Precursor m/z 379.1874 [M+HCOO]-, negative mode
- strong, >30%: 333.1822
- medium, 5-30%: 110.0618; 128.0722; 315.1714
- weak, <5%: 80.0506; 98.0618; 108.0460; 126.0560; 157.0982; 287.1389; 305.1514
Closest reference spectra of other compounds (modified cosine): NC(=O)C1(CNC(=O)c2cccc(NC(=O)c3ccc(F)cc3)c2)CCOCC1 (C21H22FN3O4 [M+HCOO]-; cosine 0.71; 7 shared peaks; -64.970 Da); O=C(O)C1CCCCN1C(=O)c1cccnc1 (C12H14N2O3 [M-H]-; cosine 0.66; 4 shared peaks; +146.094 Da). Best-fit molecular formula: C18H26N2O4. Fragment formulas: 333.1822 C18H25N2O4-, 315.1714 C18H23N2O3-, 305.1514 C16H21N2O4-, 128.0722 C6H10NO2-, 126.0560 C6H8NO2-, 110.0618 C6H8NO-, 108.0460 C6H6NO-. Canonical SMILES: CCOc1ccccc1CCC(=O)NCC1(C(N)=O)CCOCC1. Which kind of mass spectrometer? Bruker timsTOF Pro 2. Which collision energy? stepped 20/40/60 eV. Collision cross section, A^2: 187.8.
